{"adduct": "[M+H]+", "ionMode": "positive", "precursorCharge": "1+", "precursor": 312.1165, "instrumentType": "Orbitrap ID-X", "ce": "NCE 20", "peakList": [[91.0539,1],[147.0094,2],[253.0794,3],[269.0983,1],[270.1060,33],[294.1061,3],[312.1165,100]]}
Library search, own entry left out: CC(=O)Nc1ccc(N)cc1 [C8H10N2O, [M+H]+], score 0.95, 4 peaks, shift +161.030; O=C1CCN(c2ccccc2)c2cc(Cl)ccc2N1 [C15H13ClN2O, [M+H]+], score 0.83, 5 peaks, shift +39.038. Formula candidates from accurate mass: C17H17N3OS (0.0 ppm), C13H20ClF2NO3 (-2.4 ppm), C19H18ClNO (+4.9 ppm); 18 CHNOPSFCl formulas within 5 ppm. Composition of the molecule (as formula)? C17H17N3OS. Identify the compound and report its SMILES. CC(=O)N(Cc1cccnc1)c1nc2cc(C)c(C)cc2s1.
